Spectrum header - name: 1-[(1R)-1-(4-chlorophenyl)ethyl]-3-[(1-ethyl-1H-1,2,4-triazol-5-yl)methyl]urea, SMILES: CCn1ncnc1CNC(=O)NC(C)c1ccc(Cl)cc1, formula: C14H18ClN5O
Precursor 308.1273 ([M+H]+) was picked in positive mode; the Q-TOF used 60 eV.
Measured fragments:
peak 70.0409 I=0.49 (C2H4N3+)
peak 77.0394 I=0.52 (C6H5+)
peak 82.0409 I=0.63 (C3H4N3+)
peak 98.0718 I=0.31 (C4H8N3+)
peak 102.0468 I=0.06 (C8H6+)
peak 103.0548 I=1.00 (C8H7+)
peak 110.0718 I=0.69 (C5H8N3+)
peak 127.0984 I=0.04 (C5H11N4+)
peak 139.0316 I=0.21 (C8H8Cl+)
